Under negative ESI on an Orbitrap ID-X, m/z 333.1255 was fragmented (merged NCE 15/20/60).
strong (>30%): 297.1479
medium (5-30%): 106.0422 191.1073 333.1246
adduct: [M+Cl]-
neutral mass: 298.1569
formula: C19H22O3
fragments: 297.1479 C19H21O3-; 191.1073 C12H15O2-; 106.0422 C7H6O-
np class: Shikimates and Phenylpropanoids > Diarylheptanoids
smiles: O=C(CCCCc1ccc(O)cc1)CCc1ccc(O)cc1
name: Acerogenin G
reported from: Parthenocissus tricuspidata, Curcuma kwangsiensis, among others
